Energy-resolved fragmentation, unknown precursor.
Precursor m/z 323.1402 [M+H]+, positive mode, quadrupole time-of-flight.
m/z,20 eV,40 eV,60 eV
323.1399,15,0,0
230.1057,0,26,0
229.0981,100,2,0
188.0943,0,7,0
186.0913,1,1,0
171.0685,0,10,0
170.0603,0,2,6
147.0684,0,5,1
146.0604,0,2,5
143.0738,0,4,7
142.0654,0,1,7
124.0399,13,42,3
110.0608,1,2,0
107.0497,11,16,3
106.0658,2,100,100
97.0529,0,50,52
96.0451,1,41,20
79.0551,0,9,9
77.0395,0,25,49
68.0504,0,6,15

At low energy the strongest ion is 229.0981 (C13H13N2O2+), but at high energy 106.0658 (C7H8N+) outgrows it.
1. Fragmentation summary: 230.1057 C13H14N2O2+, 229.0981 C13H13N2O2+, 124.0399 C6H6NO2+, 107.0497 C7H7O+, 106.0658 C7H8N+, 97.0529 C5H7NO+, 96.0451 C5H6NO+, 77.0395 C6H5+
2. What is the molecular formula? C19H18N2O3
3. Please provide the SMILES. Cc1nc(C)c(C(=O)Nc2ccc(COc3ccccc3)cc2)o1
